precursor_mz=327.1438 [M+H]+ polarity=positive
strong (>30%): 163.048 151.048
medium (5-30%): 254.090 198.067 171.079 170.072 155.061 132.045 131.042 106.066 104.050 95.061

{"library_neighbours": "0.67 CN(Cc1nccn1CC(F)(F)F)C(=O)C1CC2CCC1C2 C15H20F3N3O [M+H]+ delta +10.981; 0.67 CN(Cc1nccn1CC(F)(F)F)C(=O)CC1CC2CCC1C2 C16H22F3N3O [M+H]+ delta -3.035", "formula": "C15H17F3N4O", "smiles": "C(=O)(c1cccc(NCc2nccn2CC(F)(F)F)c1)N(C)C", "name": "N,N-dimethyl-3-({[1-(2,2,2-trifluoroethyl)-1H-imidazol-2-yl]methyl}amino)benzamide", "instrument": "Bruker timsTOF Pro 2", "collision_energy": "60 eV", "ccs": "167.4"}
